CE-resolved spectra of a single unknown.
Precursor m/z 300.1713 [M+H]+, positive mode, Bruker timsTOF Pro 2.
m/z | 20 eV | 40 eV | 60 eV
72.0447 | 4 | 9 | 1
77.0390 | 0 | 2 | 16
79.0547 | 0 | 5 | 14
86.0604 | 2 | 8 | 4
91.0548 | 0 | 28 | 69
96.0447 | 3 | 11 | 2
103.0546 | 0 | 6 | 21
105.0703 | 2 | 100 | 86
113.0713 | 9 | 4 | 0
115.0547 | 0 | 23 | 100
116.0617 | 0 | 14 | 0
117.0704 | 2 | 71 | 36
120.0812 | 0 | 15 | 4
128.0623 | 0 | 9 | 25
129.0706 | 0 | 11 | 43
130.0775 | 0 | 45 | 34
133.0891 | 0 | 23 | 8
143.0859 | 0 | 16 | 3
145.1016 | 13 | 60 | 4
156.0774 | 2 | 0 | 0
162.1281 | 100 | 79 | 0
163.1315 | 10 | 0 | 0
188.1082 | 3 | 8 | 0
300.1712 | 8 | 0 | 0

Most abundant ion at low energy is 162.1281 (C11H16N+); at high energy it is 115.0547 (C9H7+).
- Which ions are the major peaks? 162.1281 C11H16N+; 145.1016 C11H13+; 143.0859 C11H11+; 133.0891 C9H11N+; 130.0775 C10H10+; 129.0706 C10H9+; 128.0623 C10H8+; 117.0704 C9H9+
- Which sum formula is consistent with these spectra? C17H21N3O2
- SMILES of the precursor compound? Cc1ccccc1C1(CNC(=O)Nc2c(C)noc2C)CC1
